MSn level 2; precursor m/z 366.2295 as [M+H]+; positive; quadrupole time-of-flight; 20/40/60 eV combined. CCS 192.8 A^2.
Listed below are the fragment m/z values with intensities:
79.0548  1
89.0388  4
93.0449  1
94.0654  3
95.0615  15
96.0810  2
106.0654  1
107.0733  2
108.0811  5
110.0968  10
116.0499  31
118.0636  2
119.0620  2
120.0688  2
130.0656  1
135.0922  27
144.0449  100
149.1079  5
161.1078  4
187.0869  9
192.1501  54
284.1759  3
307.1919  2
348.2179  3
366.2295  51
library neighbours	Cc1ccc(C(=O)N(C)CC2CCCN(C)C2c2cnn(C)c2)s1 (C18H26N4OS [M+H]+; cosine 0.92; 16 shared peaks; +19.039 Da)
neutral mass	365.2216
candidate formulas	C18H36FNOS2 (0.0 ppm), C21H27N5O (+1.8 ppm), C21H35NS2 (+3.1 ppm), C17H35NO5S (-3.8 ppm), C20H31NO5 (+5.5 ppm); 24 CHNOPSFCl formulas within 10 ppm
formula	C21H27N5O
precursor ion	C21H28N5O+
fragments	192.1501 C11H18N3+, 144.0449 C9H6NO+, 116.0499 C8H6N+
smiles	CN(CC1CCCN(C)C1c1cnn(C)c1)C(=O)c1cc2ccccn2c1
